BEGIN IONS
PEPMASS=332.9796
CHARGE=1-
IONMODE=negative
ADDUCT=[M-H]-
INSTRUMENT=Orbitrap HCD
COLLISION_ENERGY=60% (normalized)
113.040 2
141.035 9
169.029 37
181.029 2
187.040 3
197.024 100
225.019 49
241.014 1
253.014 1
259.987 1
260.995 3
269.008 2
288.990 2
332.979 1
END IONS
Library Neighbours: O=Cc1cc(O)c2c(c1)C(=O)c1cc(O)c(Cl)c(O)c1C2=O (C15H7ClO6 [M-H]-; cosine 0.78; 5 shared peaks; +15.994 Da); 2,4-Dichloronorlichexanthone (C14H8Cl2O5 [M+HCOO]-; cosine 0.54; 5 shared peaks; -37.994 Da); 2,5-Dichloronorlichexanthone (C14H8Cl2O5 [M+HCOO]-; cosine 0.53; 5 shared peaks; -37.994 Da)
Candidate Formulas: C9H7F5N2O2S2 (-0.1 ppm), C8H10Cl2F2N4O2S (-0.2 ppm), C7H10ClF2N4O3PS (+0.3 ppm), C14H7O8P (-2.9 ppm), C15H7ClO7 (-3.5 ppm); 56 CHNOPSFCl formulas within 5 ppm
Formula: C15H7ClO7
Fragments: 260.995 C13H6ClO4-, 225.019 C13H5O4-
Np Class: Polyketides > Polycyclic aromatic polyketides > Anthraquinones and anthrones
Name: 2-chloroemodic acid
Smiles: O=C(O)c1cc(O)c2c(c1)C(=O)c1cc(O)c(Cl)c(O)c1C2=O
Reported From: Penicillium restrictum
